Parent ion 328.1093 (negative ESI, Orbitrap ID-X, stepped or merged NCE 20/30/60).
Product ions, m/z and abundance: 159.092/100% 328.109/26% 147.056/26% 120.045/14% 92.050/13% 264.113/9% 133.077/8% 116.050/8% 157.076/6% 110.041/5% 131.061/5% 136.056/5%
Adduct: [M-H]-
Neutral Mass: 329.1176
Precursor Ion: C17H15FN3O3-
Fragments: 264.113 C16H14N3O-; 159.092 C10H11N2-; 147.056 C8H7N2O-; 133.077 C8H9N2-; 92.050 C6H6N-
Formula: C17H16FN3O3
Rdbe: 11
Groups: carboxylic acid, amide, aniline nitrogen, benzene ring, pyridine, piperazine, aryl fluoride
Smiles: O=C(O)c1ncccc1C(=O)N1CCN(c2ccccc2F)CC1
